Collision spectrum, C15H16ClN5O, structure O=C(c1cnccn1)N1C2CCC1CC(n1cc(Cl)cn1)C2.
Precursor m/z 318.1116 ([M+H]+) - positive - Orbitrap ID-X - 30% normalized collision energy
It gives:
mass	I(rel)
68.049	7
91.054	4
93.069	75
110.096	6
124.050	41
125.034	14
216.113	100
318.112	6
